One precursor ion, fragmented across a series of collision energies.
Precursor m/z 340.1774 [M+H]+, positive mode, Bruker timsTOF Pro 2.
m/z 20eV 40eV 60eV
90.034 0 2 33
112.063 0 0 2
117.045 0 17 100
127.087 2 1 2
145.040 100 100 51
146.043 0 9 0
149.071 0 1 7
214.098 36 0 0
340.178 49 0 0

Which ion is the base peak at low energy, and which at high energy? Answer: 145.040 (C8H5N2O+) and 117.045 (C7H5N2+), respectively.
Which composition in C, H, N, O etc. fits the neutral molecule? C18H21N5O2
Connectivity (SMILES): COc1c(C2CCCN2C(=O)c2cccc3[nH]ncc23)c(C)nn1C
Compound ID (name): 4-[2-(5-methoxy-1,3-dimethyl-1H-pyrazol-4-yl)pyrrolidine-1-carbonyl]-1H-indazole
